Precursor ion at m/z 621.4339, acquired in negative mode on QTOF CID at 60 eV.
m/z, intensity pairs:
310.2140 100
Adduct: [2M-H]-
Formula: C16H29N3O3
Smiles: CC1CC(C)CN(C(=O)CN2CCN(C(C)C(=O)O)CC2)C1
